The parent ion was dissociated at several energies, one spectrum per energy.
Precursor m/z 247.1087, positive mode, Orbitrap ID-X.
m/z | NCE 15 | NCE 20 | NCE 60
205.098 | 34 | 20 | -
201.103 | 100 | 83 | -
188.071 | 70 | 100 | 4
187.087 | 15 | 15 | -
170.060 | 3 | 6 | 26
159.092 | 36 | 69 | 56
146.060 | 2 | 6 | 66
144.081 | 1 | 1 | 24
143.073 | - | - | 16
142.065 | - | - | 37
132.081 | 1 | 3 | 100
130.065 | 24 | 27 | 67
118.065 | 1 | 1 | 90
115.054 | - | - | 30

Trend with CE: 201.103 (C12H13N2O+) dominant early, 132.081 (C9H10N+) dominant late.
- Note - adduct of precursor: [M+H]+
- Which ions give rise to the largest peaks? 205.098 C11H13N2O2+, 201.103 C12H13N2O+, 188.071 C11H10NO2+, 187.087 C11H11N2O+, 170.060 C11H8NO+, 159.092 C10H11N2+, 144.081 C10H10N+, 143.073 C10H9N+
- Chemical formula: C13H14N2O3
- Is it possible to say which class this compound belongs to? Organic acids and derivatives > Carboxylic acids and derivatives > Amino acids, peptides, and analogues
- Suggested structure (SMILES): CC(=O)NC(Cc1c[nH]c2ccccc12)C(=O)O
- Molecule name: N-Acetyl-L-tryptophan
